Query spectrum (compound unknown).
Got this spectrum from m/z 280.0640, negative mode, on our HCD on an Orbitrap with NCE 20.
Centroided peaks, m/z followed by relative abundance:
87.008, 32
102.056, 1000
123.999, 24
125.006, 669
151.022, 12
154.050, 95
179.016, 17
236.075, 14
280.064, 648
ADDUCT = [M-H]-
FORMULA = C13H15NO4S
SMILES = CC(C)(NC(=O)C1CSc2ccccc2O1)C(=O)O
